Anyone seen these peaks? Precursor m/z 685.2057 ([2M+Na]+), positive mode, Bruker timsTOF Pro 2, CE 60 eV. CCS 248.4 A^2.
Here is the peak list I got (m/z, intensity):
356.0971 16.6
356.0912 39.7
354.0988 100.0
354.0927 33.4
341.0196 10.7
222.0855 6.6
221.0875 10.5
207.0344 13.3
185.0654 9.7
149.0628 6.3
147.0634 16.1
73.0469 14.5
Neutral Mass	331.1088
Formula	C17H18ClN3O2
Smiles	Cc1cccc(C(=O)NCCC(=O)NCc2ccccn2)c1Cl
